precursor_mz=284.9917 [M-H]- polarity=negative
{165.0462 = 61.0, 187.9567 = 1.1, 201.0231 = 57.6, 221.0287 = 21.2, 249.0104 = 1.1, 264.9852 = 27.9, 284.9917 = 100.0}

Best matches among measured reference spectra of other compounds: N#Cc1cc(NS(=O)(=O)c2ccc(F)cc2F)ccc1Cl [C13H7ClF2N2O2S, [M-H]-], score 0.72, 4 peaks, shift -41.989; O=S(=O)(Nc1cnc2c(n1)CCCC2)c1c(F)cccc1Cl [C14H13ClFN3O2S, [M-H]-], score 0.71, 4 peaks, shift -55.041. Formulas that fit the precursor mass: C8H9ClF2N2O3S (-0.2 ppm), C11H8ClFN2O2S (+3.7 ppm), C6H2F4N4O5 (+9.9 ppm); 60 CHNOPSFCl formulas within 10 ppm. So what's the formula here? C11H8ClFN2O2S. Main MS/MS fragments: 264.9852 C11H6ClN2O2S-. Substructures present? sulfonamide; benzene ring; pyridine; aryl fluoride; aryl chloride. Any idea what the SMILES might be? O=S(=O)(Nc1ccncc1)c1c(F)cccc1Cl. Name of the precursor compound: 2-chloro-6-fluoro-N-(pyridin-4-yl)benzene-1-sulfonamide. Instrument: Bruker timsTOF Pro 2. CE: 20 eV. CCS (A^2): 153.3.
